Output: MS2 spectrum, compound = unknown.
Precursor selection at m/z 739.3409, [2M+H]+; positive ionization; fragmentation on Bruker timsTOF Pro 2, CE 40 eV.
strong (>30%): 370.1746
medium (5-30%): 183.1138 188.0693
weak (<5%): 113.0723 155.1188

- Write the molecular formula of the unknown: C18H22F3N3O2
- Give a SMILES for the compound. c1cc(C2C(C(=O)N3CCNCC3)CCC(=O)N2C)ccc1C(F)(F)F
- Identity: 1-methyl-5-(piperazine-1-carbonyl)-6-[4-(trifluoromethyl)phenyl]piperidin-2-one
